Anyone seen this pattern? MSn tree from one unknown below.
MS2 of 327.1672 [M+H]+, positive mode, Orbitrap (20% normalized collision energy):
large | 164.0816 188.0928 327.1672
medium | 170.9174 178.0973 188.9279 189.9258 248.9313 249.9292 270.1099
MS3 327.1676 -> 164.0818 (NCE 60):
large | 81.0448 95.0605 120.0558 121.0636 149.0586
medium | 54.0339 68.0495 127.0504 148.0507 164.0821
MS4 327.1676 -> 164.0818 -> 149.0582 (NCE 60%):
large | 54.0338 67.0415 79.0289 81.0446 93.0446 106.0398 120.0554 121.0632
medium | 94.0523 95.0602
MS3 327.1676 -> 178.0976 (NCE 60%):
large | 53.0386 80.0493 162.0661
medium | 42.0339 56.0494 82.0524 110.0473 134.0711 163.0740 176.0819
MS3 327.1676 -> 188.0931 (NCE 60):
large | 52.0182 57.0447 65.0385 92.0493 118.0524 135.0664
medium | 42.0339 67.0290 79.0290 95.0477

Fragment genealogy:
C15H19N8O+ -(C7H9N5)-> C8H10N3O+ -(CH3)-> C7H7N3O+
C15H19N8O+ -(C6H7N5)-> C9H12N3O+
C15H19N8O+ -(C6H9N3O)-> C9H10N5+
formula	C15H18N8O
smiles	N1(c2ccc3nnc(C)n3n2)CC(N(C)c2nccn(C)c2=O)C1
